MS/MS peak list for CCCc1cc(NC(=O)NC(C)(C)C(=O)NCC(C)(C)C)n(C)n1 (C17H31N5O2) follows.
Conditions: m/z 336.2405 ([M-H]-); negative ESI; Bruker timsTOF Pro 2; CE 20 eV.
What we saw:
m 5–30 %: 138.1038 / 336.2420 | s > 30 %: 197.1295 / 171.1503
CCS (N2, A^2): 193.3
